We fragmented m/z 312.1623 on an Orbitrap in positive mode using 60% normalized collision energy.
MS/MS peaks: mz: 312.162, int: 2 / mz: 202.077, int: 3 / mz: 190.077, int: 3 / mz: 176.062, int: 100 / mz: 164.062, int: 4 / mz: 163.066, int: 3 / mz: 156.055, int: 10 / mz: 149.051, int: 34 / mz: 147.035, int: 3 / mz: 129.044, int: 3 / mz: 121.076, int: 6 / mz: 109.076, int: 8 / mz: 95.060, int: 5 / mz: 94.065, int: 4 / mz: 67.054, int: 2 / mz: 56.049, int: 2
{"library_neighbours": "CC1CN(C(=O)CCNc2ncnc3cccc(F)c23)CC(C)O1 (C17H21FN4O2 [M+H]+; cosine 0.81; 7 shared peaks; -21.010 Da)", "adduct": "[M+H]+", "neutral_mass": "311.1546", "candidate_formulas": "C17H18FN5 (+1.3 ppm), C16H25NO3S (-1.6 ppm), C9H19F6N5 (+1.8 ppm), C9H25N7OS2 (-3.8 ppm); 11 CHNOPSFCl formulas within 5 ppm", "formula": "C17H18FN5", "fragments": "176.062 C9H7FN3+; 156.055 C9H6N3+; 149.051 C8H6FN2+; 121.076 C7H9N2+; 109.076 C6H9N2+", "smiles": "C1CC(c2cn[nH]c2C)CCN1c1ncnc2c(F)cccc12"}
